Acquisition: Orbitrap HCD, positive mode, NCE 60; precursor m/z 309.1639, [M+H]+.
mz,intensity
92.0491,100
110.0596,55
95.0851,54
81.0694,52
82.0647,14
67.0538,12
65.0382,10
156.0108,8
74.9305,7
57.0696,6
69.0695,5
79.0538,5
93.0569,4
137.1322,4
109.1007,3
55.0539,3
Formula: C16H24N2O2S
Smiles: CC1(C)CC2CC(C)(CN2S(=O)(=O)c2cccc(N)c2)C1
